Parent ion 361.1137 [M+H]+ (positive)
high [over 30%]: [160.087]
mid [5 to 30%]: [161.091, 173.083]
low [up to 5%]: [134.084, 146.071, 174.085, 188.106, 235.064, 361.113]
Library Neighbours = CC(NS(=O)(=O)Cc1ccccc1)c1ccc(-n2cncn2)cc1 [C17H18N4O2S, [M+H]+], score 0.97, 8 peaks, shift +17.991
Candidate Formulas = C17H17FN4O2S (+2.2 ppm), C12H18ClFN8S (+4.6 ppm), C10H14F2N10OS (+6.5 ppm), C11H19ClF6N2O2 (+6.9 ppm), C11H22FN2O8P (-9.3 ppm); 111 CHNOPSFCl formulas within 10 ppm
Formula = C17H17FN4O2S
Groups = sulfonamide; benzene ring; aryl fluoride
Smiles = CC(NS(=O)(=O)Cc1ccc(F)cc1)c1ccc(-n2cncn2)cc1
Name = 1-(4-fluorophenyl)-N-{1-[4-(1H-1,2,4-triazol-1-yl)phenyl]ethyl}methanesulfonamide
Instrument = Bruker timsTOF Pro 2
Collision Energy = 40 eV
Ccs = 183.5
